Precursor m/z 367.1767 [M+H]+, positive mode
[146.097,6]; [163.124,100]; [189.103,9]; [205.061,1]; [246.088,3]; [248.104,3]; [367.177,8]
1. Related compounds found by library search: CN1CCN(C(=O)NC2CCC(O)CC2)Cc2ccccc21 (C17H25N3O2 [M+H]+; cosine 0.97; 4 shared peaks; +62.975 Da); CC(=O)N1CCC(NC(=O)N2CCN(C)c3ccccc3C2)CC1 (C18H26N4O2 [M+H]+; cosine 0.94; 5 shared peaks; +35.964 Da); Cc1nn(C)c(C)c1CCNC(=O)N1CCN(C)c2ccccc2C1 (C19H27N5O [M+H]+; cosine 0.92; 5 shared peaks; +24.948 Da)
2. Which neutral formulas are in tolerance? C20H22N4O3 (+0.6 ppm), C19H26O7 (+4.3 ppm), C17H32Cl2N2S (+8.5 ppm), C17H32ClO4P (-8.9 ppm); 65 CHNOPSFCl formulas within 10 ppm
3. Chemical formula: C20H22N4O3
4. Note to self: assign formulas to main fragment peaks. 246.088 C12H12N3O3+; 189.103 C11H13N2O+; 163.124 C10H15N2+; 146.097 C10H12N+
5. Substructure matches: aniline nitrogen, urea, benzene ring
6. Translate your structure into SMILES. CN1CCN(C(=O)NCCn2c(=O)oc3ccccc32)Cc2ccccc21
7. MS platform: Bruker timsTOF Pro 2
8. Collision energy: 20 eV
9. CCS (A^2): 179.7
